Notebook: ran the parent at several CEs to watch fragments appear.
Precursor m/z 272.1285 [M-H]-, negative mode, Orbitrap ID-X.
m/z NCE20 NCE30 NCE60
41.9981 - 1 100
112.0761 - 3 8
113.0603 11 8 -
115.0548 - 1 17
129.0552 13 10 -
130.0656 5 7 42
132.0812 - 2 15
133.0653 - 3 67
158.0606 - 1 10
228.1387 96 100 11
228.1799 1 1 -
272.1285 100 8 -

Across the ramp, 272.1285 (C16H18NO3-) is the base peak at the low end and 41.9981 (CNO-) at the high end.
{"fragments": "228.1387 C15H18NO-, 133.0653 C9H9O-, 132.0812 C9H10N-, 130.0656 C9H8N-, 115.0548 C9H7-, 41.9981 CNO-", "formula": "C16H19NO3", "name": "2-(1-ethylcyclopropanecarbonyl)-1,2,3,4-tetrahydroisoquinoline-5-carboxylic acid", "smiles": "CCC1(C(=O)N2CCc3c(cccc3C(=O)O)C2)CC1"}
